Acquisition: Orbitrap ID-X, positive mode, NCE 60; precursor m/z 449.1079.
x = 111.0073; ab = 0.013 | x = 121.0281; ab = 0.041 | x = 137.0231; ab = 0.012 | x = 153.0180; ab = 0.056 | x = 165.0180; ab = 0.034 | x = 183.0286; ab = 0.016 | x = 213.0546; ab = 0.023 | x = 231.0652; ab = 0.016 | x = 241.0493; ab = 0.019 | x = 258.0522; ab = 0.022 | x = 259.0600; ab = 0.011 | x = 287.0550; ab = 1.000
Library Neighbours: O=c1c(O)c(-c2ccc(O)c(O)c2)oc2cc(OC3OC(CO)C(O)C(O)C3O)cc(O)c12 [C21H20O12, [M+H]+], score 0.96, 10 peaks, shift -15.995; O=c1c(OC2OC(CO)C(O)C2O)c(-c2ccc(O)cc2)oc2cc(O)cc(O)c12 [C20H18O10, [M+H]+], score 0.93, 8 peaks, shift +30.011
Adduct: [M+H]+
Formula: C21H20O11
Fragments: 287.0550 C15H11O6+, 165.0180 C8H5O4+, 153.0180 C7H5O4+
Class: Phenylpropanoids and polyketides > Flavonoids > Flavonoid glycosides
Smiles: O=c1c(O)c(-c2ccc(O)cc2)oc2cc(OC3OC(CO)C(O)C(O)C3O)cc(O)c12
